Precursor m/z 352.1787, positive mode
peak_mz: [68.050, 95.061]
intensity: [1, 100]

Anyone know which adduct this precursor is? [M+H]+. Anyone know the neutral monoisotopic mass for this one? 351.1707. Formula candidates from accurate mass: C16H22FN5O3 (+2.2 ppm), C24H21N3 (-6.0 ppm), C11H25N7O4S (+7.3 ppm); 40 CHNOPSFCl formulas within 10 ppm. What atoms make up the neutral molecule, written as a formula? C16H22FN5O3. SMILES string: COc1cc(C(=O)N(C)CC2CC(F)CN2Cc2ccnn2C)on1. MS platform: Bruker timsTOF Pro 2. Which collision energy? 60 eV. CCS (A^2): 178.1.
